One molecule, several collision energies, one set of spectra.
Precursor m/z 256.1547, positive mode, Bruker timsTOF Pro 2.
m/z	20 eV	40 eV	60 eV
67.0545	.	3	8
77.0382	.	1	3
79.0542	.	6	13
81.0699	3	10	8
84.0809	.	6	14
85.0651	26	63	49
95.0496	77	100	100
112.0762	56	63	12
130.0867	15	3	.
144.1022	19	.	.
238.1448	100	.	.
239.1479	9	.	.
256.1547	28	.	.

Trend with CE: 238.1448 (C13H20NO3+) dominant early, 95.0496 (C6H7O+) dominant late.
Adduct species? [M+H]+. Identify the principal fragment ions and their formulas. 238.1448 C13H20NO3+; 144.1022 C7H14NO2+; 130.0867 C6H12NO2+; 112.0762 C6H10NO+; 95.0496 C6H7O+; 85.0651 C5H9O+; 84.0809 C5H10N+; 81.0699 C6H9+. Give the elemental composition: C13H21NO4. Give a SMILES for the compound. OC(=O)C1CCCC1NC(=O)CC1CCCCO1.
